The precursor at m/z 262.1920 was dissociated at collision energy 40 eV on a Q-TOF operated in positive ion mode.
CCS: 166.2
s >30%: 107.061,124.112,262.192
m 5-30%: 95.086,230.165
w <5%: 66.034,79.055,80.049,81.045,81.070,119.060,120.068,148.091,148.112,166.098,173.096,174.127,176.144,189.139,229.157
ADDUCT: [M+H]+
NEUTRAL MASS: 261.1841
NEUTRAL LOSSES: CH4O (methanol) to 230.165
FORMULA: C15H23N3O
SMILES: COCc1nc(C)cc(N2CC3CCCCC3C2)n1
NAME: 2-[2-(methoxymethyl)-6-methylpyrimidin-4-yl]-octahydro-1H-isoindole
